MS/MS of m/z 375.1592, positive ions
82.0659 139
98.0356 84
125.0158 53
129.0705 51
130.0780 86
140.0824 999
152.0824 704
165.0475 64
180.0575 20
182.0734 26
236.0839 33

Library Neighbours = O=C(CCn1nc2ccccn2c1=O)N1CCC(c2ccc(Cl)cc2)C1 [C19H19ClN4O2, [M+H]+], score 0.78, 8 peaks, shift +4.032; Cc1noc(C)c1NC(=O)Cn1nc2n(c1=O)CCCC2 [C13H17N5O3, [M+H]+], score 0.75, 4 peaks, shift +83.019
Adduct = [M+H]+
Formula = C19H23ClN4O2
Diagnostic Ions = 125.0158 = chlorobenzyl
Smiles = c1cc(Cl)ccc1C1CCN(C(=O)CCn2nc3n(c2=O)CCCC3)C1
Instrument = Bruker timsTOF Pro 2
Collision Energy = 60 eV
Ccs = 195.2
